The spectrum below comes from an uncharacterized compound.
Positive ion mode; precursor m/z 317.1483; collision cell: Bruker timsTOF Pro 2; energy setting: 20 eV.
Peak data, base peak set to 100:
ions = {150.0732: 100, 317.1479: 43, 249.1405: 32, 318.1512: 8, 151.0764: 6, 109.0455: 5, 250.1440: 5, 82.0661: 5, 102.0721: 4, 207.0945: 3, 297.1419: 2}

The [M+H]+ assignment implies a neutral mass of 317.1483 - 1.0073 = 316.1410 Da.
Taking C15H19F3N2O2 from the 44 candidates at 10 ppm (+3.7 ppm error, RDBE 6).
Proposed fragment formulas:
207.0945 C8H13F2N2O2+, loss of C7H7F
150.0732 C6H10F2NO+, loss of C9H10FNO
109.0455 C4H7F2O+, loss of C11H13FN2O
102.0721 C5H9FN+, loss of C10H11F2NO2
82.0661 C5H8N+, loss of C10H12F3NO2
Explained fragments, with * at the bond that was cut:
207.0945 *N(C)C(=O)CN1CCC(OC(F)F)C1
150.0732 *CN1CCC(OC(F)F)C1
82.0661 *CN1CCC(*)C1
The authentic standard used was 2-[(3S)-3-(difluoromethoxy)pyrrolidin-1-yl]-N-[(4-fluorophenyl)methyl]-N-methylacetamide, C15H19F3N2O2, SMILES CN(Cc1ccc(F)cc1)C(=O)CN1CCC(OC(F)F)C1.
